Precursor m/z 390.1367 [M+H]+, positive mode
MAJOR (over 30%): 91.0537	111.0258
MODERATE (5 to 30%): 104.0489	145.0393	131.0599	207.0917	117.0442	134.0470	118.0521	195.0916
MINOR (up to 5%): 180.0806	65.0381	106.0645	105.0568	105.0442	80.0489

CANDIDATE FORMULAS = C15H24ClN5O3S (+1.5 ppm), C17H25Cl2F4N (-1.5 ppm), C11H23N3O12 (+3.2 ppm), C21H19N5OS (-4.1 ppm), C21H25ClNO2P (-4.4 ppm); 59 CHNOPSFCl formulas within 5 ppm
FORMULA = C21H19N5OS
FRAGMENTS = 111.0258 C6H7S+; 91.0537 C7H7+
DIAGNOSTIC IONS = 91.0537 = benzyl/tropylium
SMILES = c1csc(CCNC(=O)c2nnn(Cc3ccccc3)c2-c2ccncc2)c1
INSTRUMENT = Orbitrap ID-X
COLLISION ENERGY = 60% (normalized)
